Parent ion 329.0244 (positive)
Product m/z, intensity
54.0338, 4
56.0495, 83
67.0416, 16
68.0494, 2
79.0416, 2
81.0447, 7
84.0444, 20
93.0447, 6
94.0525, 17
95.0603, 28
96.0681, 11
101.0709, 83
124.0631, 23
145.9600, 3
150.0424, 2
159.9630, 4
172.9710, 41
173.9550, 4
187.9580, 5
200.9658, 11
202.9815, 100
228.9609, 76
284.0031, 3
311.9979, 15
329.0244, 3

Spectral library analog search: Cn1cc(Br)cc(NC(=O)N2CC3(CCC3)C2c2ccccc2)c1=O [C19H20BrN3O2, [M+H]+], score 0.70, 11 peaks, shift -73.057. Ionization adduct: [M+H]+. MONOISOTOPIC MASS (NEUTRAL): 328.0171. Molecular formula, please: C11H13BrN4O3. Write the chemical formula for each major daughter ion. 228.9609 C7H6BrN2O2+; 202.9815 C6H8BrN2O+; 172.9710 C5H6BrN2+; 101.0709 C4H9N2O+; 56.0495 C3H6N+. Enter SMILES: Cn1cc(Br)cc(NC(=O)NC2(C(N)=O)CC2)c1=O. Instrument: Orbitrap ID-X, MSn scans merged into one pseudo-MS2. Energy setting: NCE 15/20/40/60 merged.
